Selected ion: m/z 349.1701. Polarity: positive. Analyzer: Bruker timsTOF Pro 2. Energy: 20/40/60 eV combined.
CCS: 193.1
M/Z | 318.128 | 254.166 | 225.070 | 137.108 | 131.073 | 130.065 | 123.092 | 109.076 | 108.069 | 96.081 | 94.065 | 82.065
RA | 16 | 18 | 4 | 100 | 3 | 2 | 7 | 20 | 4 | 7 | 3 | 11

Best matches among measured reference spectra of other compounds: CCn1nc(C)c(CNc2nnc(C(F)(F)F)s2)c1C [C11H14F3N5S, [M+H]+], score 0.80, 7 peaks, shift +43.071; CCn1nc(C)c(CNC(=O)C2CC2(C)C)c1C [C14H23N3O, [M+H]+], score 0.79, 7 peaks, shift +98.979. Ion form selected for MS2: [M+H]+. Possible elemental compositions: C17H24N4O2S (+2.4 ppm), C14H23ClF2N6 (-3.6 ppm), C14H28N4O2S2 (-7.3 ppm), C21H26ClFO (-8.0 ppm); 55 CHNOPSFCl formulas within 10 ppm. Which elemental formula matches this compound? C17H24N4O2S. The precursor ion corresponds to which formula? C17H25N4O2S+. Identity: 1-[(1-ethyl-3,5-dimethyl-1H-pyrazol-4-yl)methyl]-N-methyl-2,3-dihydro-1H-indole-5-sulfonamide. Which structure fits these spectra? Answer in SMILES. c12ccc(S(=O)(=O)NC)cc1CCN2Cc1c(C)nn(CC)c1C.
